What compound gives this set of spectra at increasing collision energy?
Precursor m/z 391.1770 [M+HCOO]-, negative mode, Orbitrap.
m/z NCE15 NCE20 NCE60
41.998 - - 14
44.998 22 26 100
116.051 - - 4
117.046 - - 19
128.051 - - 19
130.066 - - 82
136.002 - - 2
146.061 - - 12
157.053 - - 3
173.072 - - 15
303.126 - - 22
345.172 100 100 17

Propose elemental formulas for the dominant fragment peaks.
345.172 C21H21N4O-; 303.126 C18H15N4O-; 173.072 C10H9N2O-; 130.066 C9H8N-; 128.051 C9H6N-; 117.046 C7H5N2-; 41.998 CNO-
Write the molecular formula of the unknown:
C21H22N4O
Structure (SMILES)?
c12ccc(CNC(=O)Cc3c[nH]c4ccccc34)cc1ncn2C(C)C
Compound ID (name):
2-(1H-INDOL-3-YL)-N-{[1-(PROPAN-2-YL)-1H-1,3-BENZODIAZOL-5-YL]METHYL}ACETAMIDE
